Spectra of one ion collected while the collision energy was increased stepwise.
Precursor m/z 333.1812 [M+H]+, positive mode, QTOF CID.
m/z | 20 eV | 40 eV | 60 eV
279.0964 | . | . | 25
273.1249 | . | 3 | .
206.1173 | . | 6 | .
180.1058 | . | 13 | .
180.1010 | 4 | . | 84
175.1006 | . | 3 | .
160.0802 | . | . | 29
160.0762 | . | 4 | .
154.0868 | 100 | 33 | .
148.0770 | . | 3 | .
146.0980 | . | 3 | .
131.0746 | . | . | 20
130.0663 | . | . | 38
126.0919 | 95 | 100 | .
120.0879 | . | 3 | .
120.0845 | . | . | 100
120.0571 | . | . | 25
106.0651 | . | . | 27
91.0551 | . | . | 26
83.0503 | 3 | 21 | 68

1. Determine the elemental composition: C18H24N2O4
2. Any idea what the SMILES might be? COC(=O)c1cc(NC(=O)C(C)NC(=O)C2CCC2)cc(C)c1C
3. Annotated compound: methyl 5-[2-(cyclobutylformamido)propanamido]-2,3-dimethylbenzoate
